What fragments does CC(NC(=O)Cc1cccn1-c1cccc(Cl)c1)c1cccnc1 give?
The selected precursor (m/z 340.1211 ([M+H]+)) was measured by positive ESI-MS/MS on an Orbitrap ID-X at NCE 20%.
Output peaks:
- 30-100%: 106.064 [C7H8N+], 340.121 [C19H19ClN3O+]
- 5-30%: 190.041 [C11H9ClN+]
- 0-5%: 123.091 [C7H11N2+], 149.070 [C8H9N2O+], 218.036 [C12H9ClNO+], 235.063 [C12H12ClN2O+]
